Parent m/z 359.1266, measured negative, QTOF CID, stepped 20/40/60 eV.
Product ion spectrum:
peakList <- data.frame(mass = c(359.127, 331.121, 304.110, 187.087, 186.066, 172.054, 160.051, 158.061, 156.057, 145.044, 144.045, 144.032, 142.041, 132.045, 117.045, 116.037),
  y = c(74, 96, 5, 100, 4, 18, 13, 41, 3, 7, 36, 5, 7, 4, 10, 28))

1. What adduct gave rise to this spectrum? [M-H]-
2. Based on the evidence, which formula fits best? C19H16N6O2
3. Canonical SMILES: O=C(c1ccc(-n2cnnn2)cc1)N1CCC2(C1)C(=O)Nc1ccccc12
